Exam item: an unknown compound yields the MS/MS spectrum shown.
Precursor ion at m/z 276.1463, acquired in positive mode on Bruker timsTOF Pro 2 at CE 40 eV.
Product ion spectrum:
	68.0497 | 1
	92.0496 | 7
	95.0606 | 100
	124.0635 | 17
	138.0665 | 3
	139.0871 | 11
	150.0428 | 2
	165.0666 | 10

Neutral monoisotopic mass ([M+H]+): 276.1463 - 1.0073 = 275.1390 Da
Within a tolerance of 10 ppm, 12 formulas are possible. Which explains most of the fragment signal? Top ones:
C10H18FN5O3 -1.3 ppm, 100%
C13H17N5O2 +2.9 ppm, 100%
C11H22N3O3P -3.1 ppm, 93%
C8H18ClN9 +6.0 ppm, 100%
Candidates C13H17N5O2 and C8H18ClN9 explain the spectrum equally; C13H17N5O2 is correct (+2.9 ppm, RDBE 8).
Fragment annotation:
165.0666 C8H9N2O2+, loss of C5H9N3
139.0871 C7H11N2O+, loss of C6H7N3O
138.0665 C6H8N3O+, loss of C7H10N2O
95.0606 C5H7N2+, loss of C8H11N3O2
92.0496 C6H6N+, loss of C7H12N4O2
Likely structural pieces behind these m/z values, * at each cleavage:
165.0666 *C(=O)Nc1nc(C)ccc1OC
139.0871 *Nc1nc(C)ccc1OC
138.0665 *C(=O)NCc1ccnn1C
95.0606 *Cc1ccnn1C
Annotated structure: 1-(3-methoxy-6-methylpyridin-2-yl)-3-[(1-methyl-1H-pyrazol-5-yl)methyl]urea (C13H17N5O2), COc1ccc(C)nc1NC(=O)NCc1ccnn1C
